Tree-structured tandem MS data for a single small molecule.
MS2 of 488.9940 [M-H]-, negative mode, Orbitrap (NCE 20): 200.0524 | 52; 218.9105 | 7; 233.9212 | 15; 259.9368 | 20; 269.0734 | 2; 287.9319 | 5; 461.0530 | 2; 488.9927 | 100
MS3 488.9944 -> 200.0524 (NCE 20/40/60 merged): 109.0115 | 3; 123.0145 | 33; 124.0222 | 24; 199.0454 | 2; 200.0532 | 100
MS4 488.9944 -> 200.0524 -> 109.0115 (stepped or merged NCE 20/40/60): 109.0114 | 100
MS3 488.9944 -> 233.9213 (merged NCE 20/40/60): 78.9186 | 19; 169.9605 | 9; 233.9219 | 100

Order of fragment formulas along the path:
C21H18BrN2O3S2- -(C9H8BrNO3S)-> C12H10NS- -(C6H5N)-> C6H5S-
{"formula": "C21H19BrN2O3S2", "smiles": "CC(NS(=O)(=O)c1ccc(Br)cc1)C(=O)Nc1ccccc1Sc1ccccc1"}
